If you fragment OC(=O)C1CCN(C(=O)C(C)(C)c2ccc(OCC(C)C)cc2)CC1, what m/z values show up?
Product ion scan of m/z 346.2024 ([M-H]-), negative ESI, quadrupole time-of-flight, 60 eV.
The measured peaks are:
118.029 ... 153 | 132.047 ... 82
133.066 ... 140 | 156.059 ... 176
175.095 ... 194 | 190.079 ... 129
190.088 ... 1000 | 205.108 ... 116
Collision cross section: 198.5
